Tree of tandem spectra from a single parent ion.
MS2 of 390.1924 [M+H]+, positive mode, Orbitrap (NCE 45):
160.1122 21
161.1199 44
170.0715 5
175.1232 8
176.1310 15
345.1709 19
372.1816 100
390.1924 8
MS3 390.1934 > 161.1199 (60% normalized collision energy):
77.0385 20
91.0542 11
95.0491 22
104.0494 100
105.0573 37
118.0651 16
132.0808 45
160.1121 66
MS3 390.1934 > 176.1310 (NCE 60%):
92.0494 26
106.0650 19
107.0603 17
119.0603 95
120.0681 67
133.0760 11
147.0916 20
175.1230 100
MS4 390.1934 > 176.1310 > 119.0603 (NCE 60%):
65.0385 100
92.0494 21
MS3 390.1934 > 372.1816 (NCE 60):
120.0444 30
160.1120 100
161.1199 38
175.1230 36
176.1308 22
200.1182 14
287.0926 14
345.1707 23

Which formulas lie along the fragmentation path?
C22H24N5O2+ -(C11H9N4O2)-> C11H15N+
C22H24N5O2+ -(C11H8N3O2)-> C11H16N2+ -(C4H9)-> C7H7N2+
C22H24N5O2+ -(H2O)-> C22H22N5O+
1. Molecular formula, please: C22H23N5O2
2. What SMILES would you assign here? O=C(O)c1ccccc1Nc1ccnc(Nc2ccc(N3CCCCC3)cc2)n1
